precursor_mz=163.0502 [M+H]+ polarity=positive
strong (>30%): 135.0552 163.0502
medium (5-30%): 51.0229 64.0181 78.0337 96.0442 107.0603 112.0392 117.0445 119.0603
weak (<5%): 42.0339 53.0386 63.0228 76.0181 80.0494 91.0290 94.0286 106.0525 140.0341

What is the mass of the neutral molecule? 162.0429
Q: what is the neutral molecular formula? C8H6N2O2
Determine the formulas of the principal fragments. 135.0552 C7H7N2O+, 119.0603 C7H7N2+, 117.0445 C7H5N2+
Molecular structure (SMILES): O=C(O)c1ccc2nccn2c1
MS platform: Orbitrap ID-X, MSn scans merged into one pseudo-MS2
Which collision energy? NCE 20/40/45/60 merged
